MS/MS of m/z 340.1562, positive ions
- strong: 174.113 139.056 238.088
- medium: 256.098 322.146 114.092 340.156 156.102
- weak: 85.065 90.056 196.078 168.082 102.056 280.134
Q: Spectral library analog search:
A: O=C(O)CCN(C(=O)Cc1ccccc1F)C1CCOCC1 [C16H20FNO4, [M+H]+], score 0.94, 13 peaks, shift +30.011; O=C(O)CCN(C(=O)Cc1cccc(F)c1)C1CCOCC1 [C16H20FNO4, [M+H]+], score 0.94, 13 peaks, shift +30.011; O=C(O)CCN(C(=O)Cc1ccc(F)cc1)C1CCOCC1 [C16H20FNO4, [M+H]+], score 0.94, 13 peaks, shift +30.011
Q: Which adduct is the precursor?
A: [M+H]+
Q: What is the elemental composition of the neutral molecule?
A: C17H22FNO5
Q: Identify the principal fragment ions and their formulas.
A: 238.088 C12H13FNO3+; 174.113 C8H16NO3+; 139.056 C8H8FO+
Q: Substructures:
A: carboxylic acid; amide; methoxy; benzene ring; aryl fluoride
Q: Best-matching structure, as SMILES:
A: COc1ccc(CC(=O)N(CCC(=O)O)C2CCOCC2)cc1F
Q: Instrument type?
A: Bruker timsTOF Pro 2
Q: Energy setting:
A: 20 eV
Q: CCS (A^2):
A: 176.8
